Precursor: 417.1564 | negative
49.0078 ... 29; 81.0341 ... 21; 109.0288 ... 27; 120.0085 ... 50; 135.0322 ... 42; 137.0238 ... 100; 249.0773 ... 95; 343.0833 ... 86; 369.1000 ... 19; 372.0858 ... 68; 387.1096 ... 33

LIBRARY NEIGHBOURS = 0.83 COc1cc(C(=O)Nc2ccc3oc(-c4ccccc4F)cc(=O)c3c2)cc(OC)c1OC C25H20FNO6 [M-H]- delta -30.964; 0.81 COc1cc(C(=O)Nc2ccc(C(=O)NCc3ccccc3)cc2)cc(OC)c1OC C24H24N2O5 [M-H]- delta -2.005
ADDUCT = [M-H]-
NEUTRAL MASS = 418.1641
FORMULA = C23H22N4O4
PRECURSOR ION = C23H21N4O4-
FRAGMENTS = 387.1096 C21H15N4O4-; 369.1000 C21H13N4O3-; 249.0773 C14H9N4O-
SMILES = COc1cc(C(=O)Nc2ccc(-c3cn4ccc(C)nc4n3)cc2)cc(OC)c1OC
INSTRUMENT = Orbitrap ID-X
COLLISION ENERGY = NCE 60%
